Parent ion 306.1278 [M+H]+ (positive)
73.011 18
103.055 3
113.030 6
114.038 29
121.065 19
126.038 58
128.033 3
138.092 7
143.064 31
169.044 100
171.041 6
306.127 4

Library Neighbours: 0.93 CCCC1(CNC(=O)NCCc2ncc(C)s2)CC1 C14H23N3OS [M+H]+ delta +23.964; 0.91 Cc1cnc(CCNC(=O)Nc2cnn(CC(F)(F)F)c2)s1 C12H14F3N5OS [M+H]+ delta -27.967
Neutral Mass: 305.1198
Candidate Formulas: C15H19N3O2S (+2.4 ppm), C13H21FNO4P (+4.3 ppm), C9H22Cl2FN5O (+6.5 ppm); 39 CHNOPSFCl formulas within 10 ppm
Formula: C15H19N3O2S
Smiles: Cc1cnc(CCNC(=O)NCCc2ccc(O)cc2)s1
Name: 1-[2-(4-hydroxyphenyl)ethyl]-3-[2-(5-methyl-1,3-thiazol-2-yl)ethyl]urea
Instrument: Bruker timsTOF Pro 2
Collision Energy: stepped 20/40/60 eV
Ccs: 165.0
